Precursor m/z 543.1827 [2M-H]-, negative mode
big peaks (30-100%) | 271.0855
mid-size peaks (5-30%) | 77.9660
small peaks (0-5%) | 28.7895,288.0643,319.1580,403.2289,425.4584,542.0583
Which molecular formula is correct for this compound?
C10H16N4O3S
Substructure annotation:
amide, sulfonamide, pyrazole
Any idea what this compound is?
N-(3-methylcyclobutyl)-2-(4-sulfamoyl-1H-pyrazol-1-yl)acetamide
Structure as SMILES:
CC1CC(NC(=O)Cn2cc(S(N)(=O)=O)cn2)C1
Which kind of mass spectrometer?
Bruker timsTOF Pro 2
Which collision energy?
20/40/60 eV combined
Collision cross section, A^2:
225.3
